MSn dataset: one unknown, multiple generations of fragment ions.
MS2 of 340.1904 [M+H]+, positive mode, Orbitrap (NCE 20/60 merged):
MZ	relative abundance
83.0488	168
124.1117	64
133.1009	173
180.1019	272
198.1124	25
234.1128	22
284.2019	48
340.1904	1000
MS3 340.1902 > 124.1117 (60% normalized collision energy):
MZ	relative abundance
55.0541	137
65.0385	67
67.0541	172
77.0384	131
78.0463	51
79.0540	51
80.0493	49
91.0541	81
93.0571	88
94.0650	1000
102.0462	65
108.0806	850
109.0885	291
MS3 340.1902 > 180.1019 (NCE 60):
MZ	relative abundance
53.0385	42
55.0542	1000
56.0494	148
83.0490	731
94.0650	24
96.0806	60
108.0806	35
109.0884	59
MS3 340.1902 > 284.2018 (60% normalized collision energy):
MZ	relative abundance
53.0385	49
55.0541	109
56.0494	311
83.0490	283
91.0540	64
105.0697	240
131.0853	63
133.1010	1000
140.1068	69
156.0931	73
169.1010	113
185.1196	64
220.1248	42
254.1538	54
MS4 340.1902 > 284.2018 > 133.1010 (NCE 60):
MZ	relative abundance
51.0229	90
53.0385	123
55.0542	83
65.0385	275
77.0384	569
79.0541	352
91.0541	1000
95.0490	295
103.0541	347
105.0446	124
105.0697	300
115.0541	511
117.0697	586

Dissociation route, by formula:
C21H26NO3+ -(C11H12O)-> C10H14NO2+
C21H26NO3+ -(C2O2)-> C19H26NO+
- Identify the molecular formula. C21H25NO3
- To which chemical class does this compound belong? Phenylquinolines
- Putative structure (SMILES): C1(C)(C)CC(=O)c2c(O)c(-c3c(C)cc(C)cc3C)c(=O)n(C)c2C1
